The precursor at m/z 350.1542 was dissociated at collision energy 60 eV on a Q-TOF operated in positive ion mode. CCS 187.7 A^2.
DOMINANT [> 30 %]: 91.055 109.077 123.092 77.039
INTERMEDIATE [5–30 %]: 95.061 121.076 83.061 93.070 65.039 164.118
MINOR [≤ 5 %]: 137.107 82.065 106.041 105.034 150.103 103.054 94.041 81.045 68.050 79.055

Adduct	[M+H]+
Formula	C17H23N3O3S
Smiles	COc1ccc(C)cc1S(=O)(=O)N1CCC(c2ccnn2C)CC1
